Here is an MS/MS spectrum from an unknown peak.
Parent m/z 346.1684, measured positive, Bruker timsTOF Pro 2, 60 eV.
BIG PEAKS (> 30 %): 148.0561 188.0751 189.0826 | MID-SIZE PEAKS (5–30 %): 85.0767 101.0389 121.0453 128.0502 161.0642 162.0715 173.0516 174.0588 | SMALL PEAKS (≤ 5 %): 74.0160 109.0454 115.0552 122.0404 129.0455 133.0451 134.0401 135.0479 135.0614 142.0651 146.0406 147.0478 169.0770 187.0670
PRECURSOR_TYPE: [M+H]+. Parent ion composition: C17H21FN5O2+. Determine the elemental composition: C17H20FN5O2. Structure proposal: Cn1ccnc1C(NC(=O)CN1CCNC(=O)C1)c1ccc(F)cc1. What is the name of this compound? N-[(4-fluorophenyl)(1-methyl-1H-imidazol-2-yl)methyl]-2-(3-oxopiperazin-1-yl)acetamide.
